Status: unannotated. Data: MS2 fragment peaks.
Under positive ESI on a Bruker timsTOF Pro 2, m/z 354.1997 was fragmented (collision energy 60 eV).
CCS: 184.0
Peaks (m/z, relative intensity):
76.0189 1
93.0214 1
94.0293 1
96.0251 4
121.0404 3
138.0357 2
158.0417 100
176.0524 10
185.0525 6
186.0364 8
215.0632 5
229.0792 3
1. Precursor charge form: [M+H]+
2. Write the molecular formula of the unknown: C18H25F2N3O2
3. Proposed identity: 1-cyclopentyl-4-[4-(2,2-difluoroethoxy)pyridine-2-carbonyl]-1,4-diazepane
4. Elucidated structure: O=C(c1cc(OCC(F)F)ccn1)N1CCCN(C2CCCC2)CC1
